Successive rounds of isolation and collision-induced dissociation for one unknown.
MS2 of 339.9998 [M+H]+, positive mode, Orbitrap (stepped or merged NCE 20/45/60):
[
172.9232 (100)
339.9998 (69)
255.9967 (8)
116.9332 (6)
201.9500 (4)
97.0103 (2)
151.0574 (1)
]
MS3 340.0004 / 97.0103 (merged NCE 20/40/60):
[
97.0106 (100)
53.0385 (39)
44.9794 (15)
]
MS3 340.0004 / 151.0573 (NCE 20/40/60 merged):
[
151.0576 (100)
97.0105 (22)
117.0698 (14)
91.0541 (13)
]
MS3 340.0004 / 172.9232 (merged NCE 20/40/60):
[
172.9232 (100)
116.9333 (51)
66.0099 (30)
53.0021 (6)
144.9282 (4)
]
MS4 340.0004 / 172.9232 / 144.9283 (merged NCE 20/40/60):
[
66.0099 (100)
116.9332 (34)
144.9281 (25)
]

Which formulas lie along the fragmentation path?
C14H15BrNO2S+, minus C9H10BrNO2 gives C5H5S+
C14H15BrNO2S+, minus C5H4BrNO2 gives C9H11S+
C14H15BrNO2S+, minus C9H13NS gives C5H2BrO2+, minus CO gives C4H2BrO+
Proposed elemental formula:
C14H14BrNO2S
What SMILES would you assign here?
O=C(c1ccc(Br)o1)N1CCC(c2cccs2)CC1
